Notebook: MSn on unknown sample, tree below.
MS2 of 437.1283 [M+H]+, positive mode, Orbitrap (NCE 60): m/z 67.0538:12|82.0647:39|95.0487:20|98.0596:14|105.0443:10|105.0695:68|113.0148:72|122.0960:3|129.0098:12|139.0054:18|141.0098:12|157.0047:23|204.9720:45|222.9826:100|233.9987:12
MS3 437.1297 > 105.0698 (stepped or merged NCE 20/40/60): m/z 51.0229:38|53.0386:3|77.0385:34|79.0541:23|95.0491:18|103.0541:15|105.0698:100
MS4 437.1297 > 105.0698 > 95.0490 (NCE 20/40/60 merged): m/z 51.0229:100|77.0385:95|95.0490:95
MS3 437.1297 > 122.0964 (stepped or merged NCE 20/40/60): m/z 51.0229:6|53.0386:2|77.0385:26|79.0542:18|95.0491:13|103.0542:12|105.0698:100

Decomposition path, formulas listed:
C21H26ClN2O4S+ -(C13H17ClN2O4S)-> C8H9+
C21H26ClN2O4S+ -(C13H14ClNO4S)-> C8H12N+
Formula: C21H25ClN2O4S. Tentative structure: COc1ccc(Cl)cc1S(=O)(=O)N1CCC(C(=O)NCCc2ccccc2)CC1.
